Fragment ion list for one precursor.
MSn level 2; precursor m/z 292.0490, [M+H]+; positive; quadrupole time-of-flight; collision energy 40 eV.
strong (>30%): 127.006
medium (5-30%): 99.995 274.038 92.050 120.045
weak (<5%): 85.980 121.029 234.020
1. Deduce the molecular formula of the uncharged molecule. C13H10ClN3O3
2. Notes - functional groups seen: carboxylic acid, amide, benzene ring, pyrimidine, aryl chloride
3. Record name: 3-(5-chloro-2-methylpyrimidine-4-amido)benzoic acid
4. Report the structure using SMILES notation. Cc1ncc(Cl)c(C(=O)Nc2cccc(C(=O)O)c2)n1
